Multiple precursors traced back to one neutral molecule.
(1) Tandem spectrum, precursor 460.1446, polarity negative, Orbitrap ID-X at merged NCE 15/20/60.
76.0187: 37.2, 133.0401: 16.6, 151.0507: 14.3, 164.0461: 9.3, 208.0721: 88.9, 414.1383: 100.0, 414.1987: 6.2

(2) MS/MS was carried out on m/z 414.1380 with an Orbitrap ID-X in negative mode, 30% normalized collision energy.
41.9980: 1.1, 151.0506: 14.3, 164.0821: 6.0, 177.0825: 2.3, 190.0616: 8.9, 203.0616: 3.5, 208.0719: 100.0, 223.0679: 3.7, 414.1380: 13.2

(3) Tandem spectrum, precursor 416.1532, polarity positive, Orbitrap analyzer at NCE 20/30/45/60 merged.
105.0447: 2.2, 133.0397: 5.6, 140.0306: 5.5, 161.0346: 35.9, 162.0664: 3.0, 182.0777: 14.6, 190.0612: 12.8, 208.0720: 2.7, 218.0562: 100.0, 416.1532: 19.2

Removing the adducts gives 415.1464 from 460.1446 as [M+HCOO]-, 415.1453 from 414.1380 as [M-H]-, 415.1459 from 416.1532 as [M+H]+.
Q: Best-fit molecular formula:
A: C20H19F2N5O3
Q: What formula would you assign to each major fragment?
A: from the [M-H]- precursor, 190.0616 C9H8N3O2-
Q: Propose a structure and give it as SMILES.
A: Cn1c(=O)c2cc(C(=O)NC3CCN(c4ccc(F)cc4F)C3)cnc2n(C)c1=O
